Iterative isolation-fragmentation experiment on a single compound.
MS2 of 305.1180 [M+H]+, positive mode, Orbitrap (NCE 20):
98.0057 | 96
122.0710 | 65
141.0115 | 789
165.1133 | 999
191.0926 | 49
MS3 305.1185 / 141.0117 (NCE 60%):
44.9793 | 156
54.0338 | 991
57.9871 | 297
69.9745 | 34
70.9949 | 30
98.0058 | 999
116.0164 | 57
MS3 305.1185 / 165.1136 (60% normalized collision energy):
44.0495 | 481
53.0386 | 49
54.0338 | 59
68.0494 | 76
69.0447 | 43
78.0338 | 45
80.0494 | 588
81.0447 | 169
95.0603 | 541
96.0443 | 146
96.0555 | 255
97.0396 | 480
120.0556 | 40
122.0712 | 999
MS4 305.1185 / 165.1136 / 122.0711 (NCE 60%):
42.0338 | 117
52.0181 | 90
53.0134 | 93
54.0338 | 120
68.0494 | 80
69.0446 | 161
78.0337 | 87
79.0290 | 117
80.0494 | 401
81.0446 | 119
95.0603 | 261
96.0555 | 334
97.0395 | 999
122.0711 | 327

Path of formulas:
C13H17N6OS+, minus C8H12N4 gives C5H5N2OS+
C13H17N6OS+, minus C5H4N2OS gives C8H13N4+, minus C2H5N gives C6H8N3+
{"formula": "C13H16N6OS", "smiles": "O=C(NCc1nccs1)N1CCN(c2ncccn2)CC1"}
